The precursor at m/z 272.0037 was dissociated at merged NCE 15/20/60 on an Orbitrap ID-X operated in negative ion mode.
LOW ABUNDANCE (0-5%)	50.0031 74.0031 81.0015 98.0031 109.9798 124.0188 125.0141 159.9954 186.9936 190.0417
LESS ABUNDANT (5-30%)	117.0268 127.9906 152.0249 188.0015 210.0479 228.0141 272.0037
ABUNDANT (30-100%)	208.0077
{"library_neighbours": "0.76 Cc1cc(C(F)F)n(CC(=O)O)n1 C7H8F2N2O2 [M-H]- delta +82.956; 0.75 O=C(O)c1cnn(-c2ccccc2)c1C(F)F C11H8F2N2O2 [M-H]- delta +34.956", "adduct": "[M-H]-", "candidate_formulas": "C12H5FN3O2P (+2.3 ppm), C10H6ClF2N3O2 (-2.5 ppm), C7H6F3NO7 (+4.9 ppm); 16 CHNOPSFCl formulas within 5 ppm", "formula": "C10H6ClF2N3O2", "smiles": "O=C(O)c1cnn(-c2ncccc2Cl)c1C(F)F"}
